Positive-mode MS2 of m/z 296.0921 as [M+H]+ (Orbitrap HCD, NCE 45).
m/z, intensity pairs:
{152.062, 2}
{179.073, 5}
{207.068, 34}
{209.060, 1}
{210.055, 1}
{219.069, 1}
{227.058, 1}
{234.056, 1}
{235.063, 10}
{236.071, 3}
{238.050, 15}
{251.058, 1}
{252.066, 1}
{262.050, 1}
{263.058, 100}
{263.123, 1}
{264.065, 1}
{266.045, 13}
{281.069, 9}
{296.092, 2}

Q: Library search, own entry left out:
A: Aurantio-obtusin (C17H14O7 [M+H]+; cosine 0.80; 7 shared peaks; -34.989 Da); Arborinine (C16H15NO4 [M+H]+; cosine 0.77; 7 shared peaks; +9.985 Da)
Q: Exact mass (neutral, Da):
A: 295.0845
Q: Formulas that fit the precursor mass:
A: C9H15ClFN5O3 (+0.3 ppm), C17H13NO4 (+1.2 ppm), C9H14F5NO4 (+1.8 ppm); 17 CHNOPSFCl formulas within 5 ppm
Q: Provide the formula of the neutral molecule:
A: C17H13NO4
Q: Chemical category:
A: Alkaloids and derivatives / Aristolactams
Q: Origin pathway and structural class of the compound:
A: Alkaloids; Tyrosine alkaloids; Aporphine alkaloids
Q: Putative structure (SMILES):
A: COc1c(OC)c(O)c2c3c(cc4ccccc42)NC(=O)c13
Q: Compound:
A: Piperolactam D
Q: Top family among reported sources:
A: Piperaceae
